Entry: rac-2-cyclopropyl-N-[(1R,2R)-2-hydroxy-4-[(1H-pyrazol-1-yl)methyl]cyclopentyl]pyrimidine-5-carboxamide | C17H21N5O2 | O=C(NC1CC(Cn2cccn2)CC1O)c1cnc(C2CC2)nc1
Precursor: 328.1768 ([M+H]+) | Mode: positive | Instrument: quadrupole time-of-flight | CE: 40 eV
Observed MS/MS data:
dominant (above 30% of base peak): 147.0559 [C8H7N2O+]	119.0610 [C7H7N2+]	79.0550 [C6H7+]
intermediate (5-30%): 175.0873 [C10H11N2O+]	164.0825 [C8H10N3O+]	92.0504 [C6H6N+]	77.0394 [C6H5+]	69.0456 [C3H5N2+]
CCS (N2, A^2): 184.6
